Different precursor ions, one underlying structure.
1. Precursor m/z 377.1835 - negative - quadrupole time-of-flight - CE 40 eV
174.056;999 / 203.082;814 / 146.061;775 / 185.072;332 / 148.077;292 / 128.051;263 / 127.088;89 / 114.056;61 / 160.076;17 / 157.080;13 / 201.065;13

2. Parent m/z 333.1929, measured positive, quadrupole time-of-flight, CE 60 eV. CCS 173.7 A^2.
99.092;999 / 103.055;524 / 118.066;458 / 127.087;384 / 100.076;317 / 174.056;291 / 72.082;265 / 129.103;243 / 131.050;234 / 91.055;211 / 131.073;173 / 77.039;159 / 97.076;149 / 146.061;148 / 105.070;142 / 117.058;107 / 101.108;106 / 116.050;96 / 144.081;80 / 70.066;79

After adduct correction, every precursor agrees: 332.1853 from 377.1835 as [M+HCOO]-, 332.1856 from 333.1929 as [M+H]+.
1. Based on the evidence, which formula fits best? C17H24N4O3
2. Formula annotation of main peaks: from the [M+H]+ precursor, 127.087 C6H11N2O+; 118.066 C8H8N+; 103.055 C8H7+; 100.076 C5H10NO+; 99.092 C5H11N2+
3. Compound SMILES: CNC(=O)c1cccc(CCNC(=O)N2CC(=O)N(C)C(C)C2)c1
